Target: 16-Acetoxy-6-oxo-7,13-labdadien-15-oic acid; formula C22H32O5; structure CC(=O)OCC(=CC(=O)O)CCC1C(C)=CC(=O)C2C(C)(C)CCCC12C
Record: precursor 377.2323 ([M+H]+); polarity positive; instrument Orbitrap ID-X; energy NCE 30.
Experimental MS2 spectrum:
83.085 | 30; 109.101 | 23; 111.045 | 21; 111.117 | 22; 123.117 | 20; 137.096 | 34; 165.091 | 24; 205.123 | 82; 299.201 | 40; 317.175 | 37; 317.212 | 100; 377.231 | 20
